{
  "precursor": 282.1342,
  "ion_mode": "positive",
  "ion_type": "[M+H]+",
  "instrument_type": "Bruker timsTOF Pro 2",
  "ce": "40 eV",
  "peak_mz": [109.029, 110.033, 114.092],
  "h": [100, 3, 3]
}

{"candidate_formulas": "C11H20FNO6 (-1.9 ppm), C10H15F4N5 (+2.0 ppm), C14H19NO5 (+2.1 ppm), C12H21F2NO2S (+2.9 ppm), C14H20ClN3O (-9.1 ppm); 16 CHNOPSFCl formulas within 10 ppm", "formula": "C14H19NO5", "fragments": "109.029 C6H5O2+", "smiles": "Cc1occc1C(=O)N(CCC(=O)O)CC1CCCO1"}
